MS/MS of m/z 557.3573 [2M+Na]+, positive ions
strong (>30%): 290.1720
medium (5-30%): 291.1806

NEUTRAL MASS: 267.1834
FORMULA: C15H25NO3
FRAGMENTS: 290.1720 C15H25NNaO3+
INSTRUMENT: Bruker timsTOF Pro 2
COLLISION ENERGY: 20 eV
CCS: 238.0
